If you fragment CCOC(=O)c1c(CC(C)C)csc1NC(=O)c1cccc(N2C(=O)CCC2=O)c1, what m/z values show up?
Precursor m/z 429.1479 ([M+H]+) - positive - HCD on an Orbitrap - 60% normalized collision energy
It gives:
```
202.0498 100,
132.0440 63,
192.0651 18,
174.0547 17,
146.0597 8,
104.0491 7,
118.0648 3
```
